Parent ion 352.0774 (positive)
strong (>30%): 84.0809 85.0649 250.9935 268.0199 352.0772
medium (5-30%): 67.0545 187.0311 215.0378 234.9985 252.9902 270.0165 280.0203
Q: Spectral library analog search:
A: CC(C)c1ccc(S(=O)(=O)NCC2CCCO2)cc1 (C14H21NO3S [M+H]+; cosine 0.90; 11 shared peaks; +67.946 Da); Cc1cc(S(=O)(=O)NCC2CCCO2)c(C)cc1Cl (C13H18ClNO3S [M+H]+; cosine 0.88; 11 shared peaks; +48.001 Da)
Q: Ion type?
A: [M+H]+
Q: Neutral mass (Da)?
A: 351.0696
Q: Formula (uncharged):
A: C17H18ClNO3S
Q: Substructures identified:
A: sulfonamide; benzene ring; aryl chloride
Q: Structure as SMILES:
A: O=S(=O)(NCC1CCCO1)c1ccc(-c2ccc(Cl)cc2)cc1
Q: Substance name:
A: 4'-chloro-N-[(oxolan-2-yl)methyl]-[1,1'-biphenyl]-4-sulfonamide
Q: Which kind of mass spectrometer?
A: Bruker timsTOF Pro 2
Q: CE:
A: 20 eV
Q: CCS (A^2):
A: 184.3
